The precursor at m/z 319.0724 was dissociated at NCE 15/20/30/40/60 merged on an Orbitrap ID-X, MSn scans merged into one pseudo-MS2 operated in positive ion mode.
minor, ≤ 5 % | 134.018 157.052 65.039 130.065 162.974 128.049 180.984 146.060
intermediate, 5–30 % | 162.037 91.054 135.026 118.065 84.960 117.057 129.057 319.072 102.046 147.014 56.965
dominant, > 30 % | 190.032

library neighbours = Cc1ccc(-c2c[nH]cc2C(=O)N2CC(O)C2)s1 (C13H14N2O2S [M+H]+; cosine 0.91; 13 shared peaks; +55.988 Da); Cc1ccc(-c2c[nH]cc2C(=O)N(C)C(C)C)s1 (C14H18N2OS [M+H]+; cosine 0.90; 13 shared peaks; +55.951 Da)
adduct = [M+H]+
formula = C13H13F3N2O2S
fragments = 190.032 C10H8NOS+, 162.037 C9H8NS+, 147.014 C8H5NS+
smiles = Cc1ccc(-c2c[nH]cc2C(=O)NCC(O)C(F)(F)F)s1
